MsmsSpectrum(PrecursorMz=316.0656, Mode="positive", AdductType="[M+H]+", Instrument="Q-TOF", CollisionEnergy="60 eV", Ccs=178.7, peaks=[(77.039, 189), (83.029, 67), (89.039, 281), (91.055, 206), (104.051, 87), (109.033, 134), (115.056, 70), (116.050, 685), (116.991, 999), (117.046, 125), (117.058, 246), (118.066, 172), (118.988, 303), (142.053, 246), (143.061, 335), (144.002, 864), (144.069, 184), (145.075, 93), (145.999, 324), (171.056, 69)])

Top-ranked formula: C16H11ClFN3O. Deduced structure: O=C(Nc1ccc(F)cc1Cl)c1ccc(-n2cccn2)cc1.
